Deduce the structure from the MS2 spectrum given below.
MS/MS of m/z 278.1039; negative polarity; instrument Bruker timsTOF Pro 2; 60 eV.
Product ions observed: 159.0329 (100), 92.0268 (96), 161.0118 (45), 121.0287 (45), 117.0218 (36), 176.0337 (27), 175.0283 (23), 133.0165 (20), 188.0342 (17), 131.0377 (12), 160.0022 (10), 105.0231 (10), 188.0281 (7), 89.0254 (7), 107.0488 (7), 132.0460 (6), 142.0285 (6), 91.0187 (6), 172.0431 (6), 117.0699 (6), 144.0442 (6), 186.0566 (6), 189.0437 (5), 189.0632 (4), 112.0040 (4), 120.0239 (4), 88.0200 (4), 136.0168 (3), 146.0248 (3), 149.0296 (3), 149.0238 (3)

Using [M-H]-, the arithmetic 278.1039 + 1.0073 gives 279.1112 Da for M.
Mass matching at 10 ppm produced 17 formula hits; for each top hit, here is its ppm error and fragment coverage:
C14H17NO5 +1.8 ppm, 96%
C9H18ClN5O3 +4.9 ppm, 90%
C8H18N5O4P +5.5 ppm, 94%
C12H14FN5O2 -7.1 ppm, 91%
Preferred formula C14H17NO5 -- +1.8 ppm, RDBE 7, strongest fragment support.
Peak-by-peak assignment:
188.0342 C10H6NO3-, loss of C4H10O2
176.0337 C9H6NO3-, loss of C5H10O2
175.0283 C9H5NO3-, loss of C5H11O2
159.0329 C9H5NO2-, loss of C5H11O3
131.0377 C8H5NO-, loss of C6H11O4
121.0287 C7H5O2-, loss of C7H11NO3
117.0218 C7H3NO-, loss of C7H13O4
105.0231 C6H3NO-, loss of C8H13O4
92.0268 C6H4O-, loss of C8H12NO4
Record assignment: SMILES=O(C)c1ccc(C(=O)NC2(C(=O)O)CCC2)c(OC)c1; formula=C14H17NO5
